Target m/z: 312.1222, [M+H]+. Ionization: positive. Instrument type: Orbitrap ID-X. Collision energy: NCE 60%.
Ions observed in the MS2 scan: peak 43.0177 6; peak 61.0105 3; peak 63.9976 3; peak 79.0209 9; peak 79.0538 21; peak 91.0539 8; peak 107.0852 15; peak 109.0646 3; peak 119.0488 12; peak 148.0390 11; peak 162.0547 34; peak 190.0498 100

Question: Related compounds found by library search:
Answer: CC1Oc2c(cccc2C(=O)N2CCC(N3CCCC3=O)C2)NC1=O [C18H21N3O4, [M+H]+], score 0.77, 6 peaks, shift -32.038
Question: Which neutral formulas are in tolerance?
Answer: C18H17NO4 (-2.7 ppm), C9H16F3N7S (+3.0 ppm), C8H18ClF4N5O (+4.3 ppm), C7H18F4N5O2P (+4.8 ppm); 24 CHNOPSFCl formulas within 5 ppm
Question: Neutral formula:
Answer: C18H17NO4
Question: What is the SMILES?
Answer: CC(=O)Oc1ccc(N2C(=O)C3C4C=CC(CC4)C3C2=O)cc1
